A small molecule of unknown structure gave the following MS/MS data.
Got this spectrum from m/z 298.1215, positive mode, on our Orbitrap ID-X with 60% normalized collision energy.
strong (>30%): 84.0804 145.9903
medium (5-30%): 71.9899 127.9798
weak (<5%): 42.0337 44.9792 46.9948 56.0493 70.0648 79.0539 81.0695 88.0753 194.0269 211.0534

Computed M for [M+H]+: 298.1215 - 1.0073 = 297.1142
Candidates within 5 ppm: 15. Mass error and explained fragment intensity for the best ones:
C11H21F2N3S2 -0.9 ppm, 92%
C8H20ClN7OS +1.2 ppm, 78%
C13H19N3O3S -1.6 ppm, 100%
The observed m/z 127.9798 matches C4H2NO2S+, which is contained in C13H19N3O3S and absent from C11H21F2N3S2.
Taking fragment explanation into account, C13H19N3O3S ranks highest (-1.6 ppm; RDBE 6).
Reading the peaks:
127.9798 C4H2NO2S+, loss of C9H18N2O
84.0804 C5H10N+, loss of C8H10N2O3S; tetrahydropyridinium (piperidine type)
71.9899 C2H2NS+, loss of C11H18N2O3
Fragment-to-structure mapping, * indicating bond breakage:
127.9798 *C(=O)c1csc(=O)[nH]1
84.0804 *C1CCCCN1*
Final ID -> CCNC(=O)CC1CCCCN1C(=O)c1csc(=O)[nH]1 | C13H19N3O3S
Isomers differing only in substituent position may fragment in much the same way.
